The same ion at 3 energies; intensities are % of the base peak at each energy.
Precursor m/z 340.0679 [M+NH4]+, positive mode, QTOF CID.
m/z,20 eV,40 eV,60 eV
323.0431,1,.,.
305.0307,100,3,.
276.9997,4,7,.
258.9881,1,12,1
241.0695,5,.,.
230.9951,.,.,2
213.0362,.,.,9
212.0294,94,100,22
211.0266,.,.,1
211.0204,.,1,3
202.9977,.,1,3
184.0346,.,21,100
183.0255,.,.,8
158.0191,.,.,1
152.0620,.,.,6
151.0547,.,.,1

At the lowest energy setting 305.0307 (C15H13O3S2+) is the base peak; at the highest, 184.0346 (C12H8S+) is.
Question: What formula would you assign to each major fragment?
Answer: 305.0307 C15H13O3S2+, 258.9881 C13H7O2S2+, 212.0294 C13H8OS+, 184.0346 C12H8S+
Question: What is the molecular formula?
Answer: C15H14O4S2
Question: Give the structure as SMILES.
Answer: CCS(=O)(=O)c1ccc(Sc2ccccc2C(=O)O)cc1
